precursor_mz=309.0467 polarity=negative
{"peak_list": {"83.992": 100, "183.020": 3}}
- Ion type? [M-H]-
- Theoretical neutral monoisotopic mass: 310.0543
- Formula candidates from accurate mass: C14H15ClN2O2S (-1.0 ppm), C8H16F2O8S (+1.9 ppm), C16H16Cl2O2 (+4.0 ppm), C10H11ClN8S (+7.7 ppm), C17H11ClN2O2 (+9.9 ppm); 82 CHNOPSFCl formulas within 10 ppm
- What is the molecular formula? C14H15ClN2O2S
- Determine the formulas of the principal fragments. 83.992 C3H2NS-
- What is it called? 4-chloro-3-methoxy-N-[2-(1,3-thiazol-2-yl)propan-2-yl]benzamide
- Compound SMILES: COc1cc(C(=O)NC(C)(C)c2nccs2)ccc1Cl
- Instrument: Bruker timsTOF Pro 2
- CE: 40 eV
- CCS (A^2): 171.9
